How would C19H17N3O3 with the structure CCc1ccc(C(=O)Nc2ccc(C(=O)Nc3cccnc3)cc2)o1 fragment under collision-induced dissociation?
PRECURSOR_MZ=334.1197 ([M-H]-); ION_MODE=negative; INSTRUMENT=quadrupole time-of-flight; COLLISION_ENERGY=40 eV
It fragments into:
{"mz_array": [92.0502, 93.0455, 95.0505, 118.0298, 119.0253, 121.0291, 195.0556, 212.0840, 238.0628], "intensity_array": [17, 15, 46, 38, 30, 3, 17, 18, 100], "annotation": ["C6H6N-", "C5H5N2-", "C6H7O-", "C7H4NO-", "C6H3N2O-", "C7H5O2-", "C12H7N2O-", "C12H10N3O-", "C13H8N3O2-"]}
CCS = 191.7
